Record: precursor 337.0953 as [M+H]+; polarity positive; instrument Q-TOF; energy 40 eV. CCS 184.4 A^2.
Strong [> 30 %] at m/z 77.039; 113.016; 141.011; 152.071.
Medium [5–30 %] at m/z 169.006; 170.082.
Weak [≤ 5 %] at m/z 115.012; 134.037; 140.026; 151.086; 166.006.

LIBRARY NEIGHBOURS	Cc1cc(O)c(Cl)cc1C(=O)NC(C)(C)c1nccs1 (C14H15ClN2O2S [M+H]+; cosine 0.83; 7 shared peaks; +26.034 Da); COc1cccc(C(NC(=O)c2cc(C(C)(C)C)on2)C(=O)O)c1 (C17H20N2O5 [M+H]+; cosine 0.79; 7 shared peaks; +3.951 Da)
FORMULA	C16H17ClN2O4
DIAGNOSTIC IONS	77.039 = phenyl
GROUPS	carboxylic acid, amide, benzene ring, aryl chloride
SMILES	CC(C)(C)c1cc(C(=O)NC(C(=O)O)c2ccc(Cl)cc2)no1
